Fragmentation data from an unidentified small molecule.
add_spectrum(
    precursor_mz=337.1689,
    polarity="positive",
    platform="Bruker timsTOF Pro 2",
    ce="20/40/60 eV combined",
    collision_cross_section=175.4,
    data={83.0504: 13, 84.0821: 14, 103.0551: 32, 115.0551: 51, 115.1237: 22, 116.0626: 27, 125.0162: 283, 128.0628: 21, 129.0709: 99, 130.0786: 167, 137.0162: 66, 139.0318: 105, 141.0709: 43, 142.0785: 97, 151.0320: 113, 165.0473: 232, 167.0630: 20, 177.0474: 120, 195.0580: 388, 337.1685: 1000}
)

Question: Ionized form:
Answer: [M+H]+
Question: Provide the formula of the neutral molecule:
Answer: C18H25ClN2O2
Question: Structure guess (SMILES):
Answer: CNCC1CCN(C(=O)C2(c3cccc(Cl)c3)CCOCC2)C1
